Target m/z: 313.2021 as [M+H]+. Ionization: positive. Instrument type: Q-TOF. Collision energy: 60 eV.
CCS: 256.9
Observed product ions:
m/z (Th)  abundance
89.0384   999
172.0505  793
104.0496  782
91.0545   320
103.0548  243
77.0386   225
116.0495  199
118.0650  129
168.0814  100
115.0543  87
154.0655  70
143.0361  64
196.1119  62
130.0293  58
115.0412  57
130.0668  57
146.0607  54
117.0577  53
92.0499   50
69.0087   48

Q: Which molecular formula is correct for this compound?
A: C18H24N4O
Q: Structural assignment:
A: C1C(CC(C)C)CCCN1C(=O)c1nn[nH]c1-c1ccccc1
